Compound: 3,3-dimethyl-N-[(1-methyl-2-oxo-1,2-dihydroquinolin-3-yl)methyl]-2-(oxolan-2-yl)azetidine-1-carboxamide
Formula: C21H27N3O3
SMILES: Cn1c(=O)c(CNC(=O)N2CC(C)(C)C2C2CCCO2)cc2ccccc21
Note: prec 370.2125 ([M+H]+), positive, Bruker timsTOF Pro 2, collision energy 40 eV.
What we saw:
intense	172.076 [C11H10NO+]
moderate	97.065 [C6H9O+] / 138.128 [C9H16N+] / 139.112 [C9H15O+] / 144.081 [C10H10N+] / 156.139 [C9H18NO+]
faint	93.070 [C7H9+] / 109.102 [C8H13+] / 215.082 [C12H11N2O2+]
CCS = 191.5
